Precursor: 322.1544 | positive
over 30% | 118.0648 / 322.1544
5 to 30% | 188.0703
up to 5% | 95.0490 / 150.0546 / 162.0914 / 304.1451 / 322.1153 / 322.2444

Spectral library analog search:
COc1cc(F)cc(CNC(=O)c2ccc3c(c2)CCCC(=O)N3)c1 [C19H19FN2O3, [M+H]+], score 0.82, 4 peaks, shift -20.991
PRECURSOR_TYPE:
[M+H]+
Elemental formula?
C19H19N3O2
Peak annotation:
188.0703 C11H10NO2+, 118.0648 C8H8N+
What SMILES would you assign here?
CC(=NNC(=O)c1cccc(N2CCCC2=O)c1)c1ccccc1
MS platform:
Orbitrap ID-X
Collision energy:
20% (normalized)
